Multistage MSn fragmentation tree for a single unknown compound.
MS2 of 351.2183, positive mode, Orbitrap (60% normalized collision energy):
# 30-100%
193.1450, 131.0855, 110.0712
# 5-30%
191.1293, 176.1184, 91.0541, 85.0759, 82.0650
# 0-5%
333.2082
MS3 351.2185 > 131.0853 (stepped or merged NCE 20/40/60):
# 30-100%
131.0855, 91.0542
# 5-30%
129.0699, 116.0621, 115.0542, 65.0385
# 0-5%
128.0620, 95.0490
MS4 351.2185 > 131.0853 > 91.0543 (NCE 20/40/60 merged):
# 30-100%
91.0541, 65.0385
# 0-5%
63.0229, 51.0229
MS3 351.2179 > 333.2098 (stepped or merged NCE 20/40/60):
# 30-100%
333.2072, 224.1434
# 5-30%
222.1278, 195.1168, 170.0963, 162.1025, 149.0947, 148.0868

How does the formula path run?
C21H27N4O+ -(C11H16N4O)-> C10H11+ -(C3H4)-> C7H7+
C21H27N4O+ -(H2O)-> C21H25N4+
Adduct	[M+H]+
Formula	C21H26N4O
Smiles	O=C(Cc1ccc2c(c1)CCC2)N1CCC(c2nnc3n2CCC3)CC1
